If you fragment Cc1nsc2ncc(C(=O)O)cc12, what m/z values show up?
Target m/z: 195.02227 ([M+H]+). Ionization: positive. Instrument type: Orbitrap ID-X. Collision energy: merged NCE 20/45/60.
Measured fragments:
[195.02212]=999 [167.02733]=348 [151.03229]=84 [110.00581]=78 [82.99489]=78 [128.01635]=48 [149.01678]=32 [64.01807]=23 [122.00591]=21 [96.04434]=20
